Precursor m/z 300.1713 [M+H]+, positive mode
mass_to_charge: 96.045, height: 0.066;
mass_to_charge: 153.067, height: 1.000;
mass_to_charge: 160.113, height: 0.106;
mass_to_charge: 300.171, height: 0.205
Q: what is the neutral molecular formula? C17H21N3O2
Name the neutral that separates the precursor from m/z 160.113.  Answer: C6H8N2O2
Proposed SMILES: O=c1n(C)cc(CN2c3ccccc3CC2(C)C)c(=O)n1C
Instrument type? Bruker timsTOF Pro 2
CE: 20 eV
Collision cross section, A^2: 169.5
